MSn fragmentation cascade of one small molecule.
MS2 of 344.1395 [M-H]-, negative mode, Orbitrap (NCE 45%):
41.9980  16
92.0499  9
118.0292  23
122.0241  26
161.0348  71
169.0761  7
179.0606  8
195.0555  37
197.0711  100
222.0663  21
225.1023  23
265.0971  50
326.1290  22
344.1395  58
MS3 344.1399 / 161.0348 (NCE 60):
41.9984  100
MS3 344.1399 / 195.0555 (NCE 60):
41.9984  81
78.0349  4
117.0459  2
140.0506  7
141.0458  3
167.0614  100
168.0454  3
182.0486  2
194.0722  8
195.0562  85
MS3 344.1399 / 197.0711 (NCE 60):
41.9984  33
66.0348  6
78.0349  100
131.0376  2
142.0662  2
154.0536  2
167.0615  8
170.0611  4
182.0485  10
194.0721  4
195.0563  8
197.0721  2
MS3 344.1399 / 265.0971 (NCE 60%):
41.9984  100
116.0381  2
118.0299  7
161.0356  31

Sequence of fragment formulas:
C21H18N3O2-, minus C13H13N gives C8H5N2O2-
C21H18N3O2-, minus C9H11NO gives C12H7N2O-
C21H18N3O2-, minus C9H9NO gives C12H9N2O-
C21H18N3O2-, minus C5H5N gives C16H13N2O2-
1. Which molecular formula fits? C21H19N3O2
2. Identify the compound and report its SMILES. CC(NC(=O)c1ccccc1NC(=O)c1cccnc1)c1ccccc1
